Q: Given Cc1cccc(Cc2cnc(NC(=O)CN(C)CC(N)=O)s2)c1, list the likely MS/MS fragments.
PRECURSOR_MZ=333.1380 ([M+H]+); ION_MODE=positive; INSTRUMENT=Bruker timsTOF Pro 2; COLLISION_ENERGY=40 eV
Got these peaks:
mz,Relative
84.0447,2.2
101.0716,33.6
105.0701,6.4
190.0694,3.7
205.0798,24.2
217.0800,100.0
231.0602,11.6
245.0747,6.7
CCS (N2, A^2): 182.8
